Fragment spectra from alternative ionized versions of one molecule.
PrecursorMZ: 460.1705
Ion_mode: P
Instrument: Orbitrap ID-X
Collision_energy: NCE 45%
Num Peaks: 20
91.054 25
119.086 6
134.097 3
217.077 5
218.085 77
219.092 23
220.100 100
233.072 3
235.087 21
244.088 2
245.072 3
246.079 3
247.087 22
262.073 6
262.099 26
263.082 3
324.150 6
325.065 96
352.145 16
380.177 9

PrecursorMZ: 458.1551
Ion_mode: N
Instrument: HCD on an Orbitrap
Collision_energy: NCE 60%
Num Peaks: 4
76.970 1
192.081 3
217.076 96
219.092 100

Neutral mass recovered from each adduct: 459.1632 from 460.1705 as [M+H]+, 459.1624 from 458.1551 as [M-H]-.
{"formula": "C26H25N3O3S", "fragments": "from the [M+H]+ precursor, 352.145 C23H18N3O+, 262.099 C16H12N3O+, 247.087 C16H11N2O+, 219.092 C15H11N2+, 91.054 C7H7+", "class": "Phenylquinolines", "smiles": "CCC(NC(=O)c1c(NS(C)(=O)=O)c(-c2ccccc2)nc2ccccc12)c1ccccc1", "name": "Pavinetant"}
